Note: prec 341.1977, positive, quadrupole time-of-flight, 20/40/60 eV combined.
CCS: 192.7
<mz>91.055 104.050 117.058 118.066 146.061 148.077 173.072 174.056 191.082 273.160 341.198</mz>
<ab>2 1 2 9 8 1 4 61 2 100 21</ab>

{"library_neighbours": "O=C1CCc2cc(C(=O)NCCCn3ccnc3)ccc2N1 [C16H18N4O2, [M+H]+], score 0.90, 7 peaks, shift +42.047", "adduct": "[M+H]+", "formula": "C19H24N4O2", "groups": "amide, lactam, benzene ring, imidazole", "smiles": "C(=O)(NC(Cn1ccnc1)C(C)(C)C)c1ccc2c(c1)CCC(=O)N2"}
